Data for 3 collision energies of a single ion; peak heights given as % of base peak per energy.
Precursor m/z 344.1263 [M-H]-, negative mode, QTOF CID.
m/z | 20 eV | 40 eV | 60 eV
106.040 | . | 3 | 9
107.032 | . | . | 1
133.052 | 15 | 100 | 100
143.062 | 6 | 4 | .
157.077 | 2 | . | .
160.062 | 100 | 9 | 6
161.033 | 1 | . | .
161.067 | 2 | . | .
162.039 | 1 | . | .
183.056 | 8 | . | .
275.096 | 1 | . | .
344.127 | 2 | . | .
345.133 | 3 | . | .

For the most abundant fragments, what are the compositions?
160.062 C7H6N5-
Which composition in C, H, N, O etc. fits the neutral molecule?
C18H15N7O
Report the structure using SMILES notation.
O=C(NCc1ccnc2ccccc12)Nc1cccnc1-n1cncn1
